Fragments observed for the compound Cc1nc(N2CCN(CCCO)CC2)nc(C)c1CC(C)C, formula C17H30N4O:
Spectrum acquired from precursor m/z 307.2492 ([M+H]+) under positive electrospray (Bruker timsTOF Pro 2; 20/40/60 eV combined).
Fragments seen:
- 30-100%: 162.1034 163.1109 206.1658 307.2497
- 5-30%: 102.0917 188.1187 189.1255 232.1812 234.1967
- 0-5%: 84.0812 121.0764 122.0845 161.0949 204.1500
